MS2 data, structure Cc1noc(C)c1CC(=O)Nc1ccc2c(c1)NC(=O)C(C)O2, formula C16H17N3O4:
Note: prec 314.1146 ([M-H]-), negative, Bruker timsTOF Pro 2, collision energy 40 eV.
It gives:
strong (>30%): 148.028 [C7H4N2O2-] 203.046 [C10H7N2O3-]
medium (5-30%): 110.062 [C6H8NO-] 121.041 [C6H5N2O-] 149.036 [C7H5N2O2-] 159.019 [C8H3N2O2-] 160.040 [C9H6NO2-] 161.035 [C8H5N2O2-] 175.052 [C9H7N2O2-] 199.049
weak (<5%): 69.033 83.051 108.045 [C6H6NO-] 133.041 [C7H5N2O-] 175.013 [C8H3N2O3-] 175.057 258.086 [C13H12N3O3-]
